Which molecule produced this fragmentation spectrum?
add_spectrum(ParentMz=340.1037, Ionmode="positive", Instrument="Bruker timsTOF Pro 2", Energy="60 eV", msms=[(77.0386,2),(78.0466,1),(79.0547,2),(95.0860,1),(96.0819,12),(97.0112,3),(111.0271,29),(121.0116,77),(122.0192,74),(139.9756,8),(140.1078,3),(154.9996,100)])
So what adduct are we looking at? [M+H]+
Based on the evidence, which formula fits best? C16H21NO3S2
Which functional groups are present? carboxylic acid; amide; thioether; piperidine; thiophene
Putative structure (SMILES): O=C(O)CCC1CCCN(C(=O)C2SCCc3sccc32)C1
